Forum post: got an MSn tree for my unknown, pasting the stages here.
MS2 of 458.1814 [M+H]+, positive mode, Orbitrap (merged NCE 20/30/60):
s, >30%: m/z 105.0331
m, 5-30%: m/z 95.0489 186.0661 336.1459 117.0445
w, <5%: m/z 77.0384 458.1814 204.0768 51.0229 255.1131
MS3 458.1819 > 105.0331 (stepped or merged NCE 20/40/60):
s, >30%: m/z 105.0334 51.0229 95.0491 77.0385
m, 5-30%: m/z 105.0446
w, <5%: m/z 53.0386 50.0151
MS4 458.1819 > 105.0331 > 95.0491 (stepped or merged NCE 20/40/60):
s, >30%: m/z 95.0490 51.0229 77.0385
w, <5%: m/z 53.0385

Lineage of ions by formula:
C25H24N5O4+ -(C18H19N5O3)-> C7H5O+
{"formula": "C25H23N5O4", "smiles": "COc1cc(NC(=O)c2nn(-c3ccccc3)nc2C)c(OC)cc1NC(=O)c1ccccc1"}
